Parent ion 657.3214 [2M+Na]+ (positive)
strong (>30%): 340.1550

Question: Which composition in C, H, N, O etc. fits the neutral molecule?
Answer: C16H20FN5O
Question: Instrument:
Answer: Bruker timsTOF Pro 2
Question: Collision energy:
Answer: 40 eV
Question: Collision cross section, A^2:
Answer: 251.1
